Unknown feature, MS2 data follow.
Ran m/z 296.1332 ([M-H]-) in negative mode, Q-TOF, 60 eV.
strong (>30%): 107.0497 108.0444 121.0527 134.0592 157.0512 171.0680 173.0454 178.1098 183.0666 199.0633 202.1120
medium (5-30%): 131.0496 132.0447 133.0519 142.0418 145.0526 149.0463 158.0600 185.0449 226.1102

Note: [M-H]- assumed; M = 296.1332 + 1.0073 = 297.1405 Da.
Formula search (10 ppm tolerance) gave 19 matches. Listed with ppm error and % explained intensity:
C13H17F2N5O +1.2 ppm, 88%
C16H16FN5 +5.1 ppm, 80%
C13H20FN5S -6.3 ppm, 78%
C8H20FN7O2S +7.3 ppm, 76%
C15H20FNO4 +9.6 ppm, 83%
C13H17F2N5O explains m/z 173.0454 as C8H5N4O-, a fragment for which C15H20FNO4 has no subformula.
C13H17F2N5O explains the most fragment signal, so it is taken as the formula (+1.2 ppm, 7 rings plus double bonds).
My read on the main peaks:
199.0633 C10H7N4O-, loss of C3H9F2N
183.0666 C10H7N4-, loss of C3H9F2NO
178.1098 C8H12N5-, loss of C5H4F2O
171.0680 C9H7N4-, loss of C4H9F2NO
157.0512 C8H5N4-, loss of C5H11F2NO
Proposed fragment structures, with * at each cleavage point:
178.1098 *Nc1cnc(N2CCNCC2)nc1
With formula C13H17F2N5O, the structure that explains the spectrum is O=C(Nc1cnc(N2CCNCC2)nc1)C1CC(F)(F)C1.
